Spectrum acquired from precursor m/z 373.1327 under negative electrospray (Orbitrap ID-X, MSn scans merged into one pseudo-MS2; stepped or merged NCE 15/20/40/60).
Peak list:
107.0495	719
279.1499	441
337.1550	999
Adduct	[M+Cl]-
Precursor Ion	C20H22ClN2O3-
Formula	C20H22N2O3
Groups	amide, benzene ring
Smiles	Cc1ccc(NC(=O)COc2ccccc2C)cc1NC(=O)C1CC1
Name	N-(2-methyl-5-{[(2-methylphenoxy)acetyl]amino}phenyl)cyclopropanecarboxamide
